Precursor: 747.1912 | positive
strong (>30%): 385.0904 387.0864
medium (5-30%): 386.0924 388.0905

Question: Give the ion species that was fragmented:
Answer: [2M+Na]+
Question: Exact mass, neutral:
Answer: 362.1009
Question: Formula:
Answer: C16H18ClF3N2O2
Question: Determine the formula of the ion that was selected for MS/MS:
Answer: C32H36Cl2F6N4NaO4+
Question: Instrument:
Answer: Bruker timsTOF Pro 2
Question: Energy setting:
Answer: stepped 20/40/60 eV
Question: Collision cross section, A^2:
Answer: 260.8
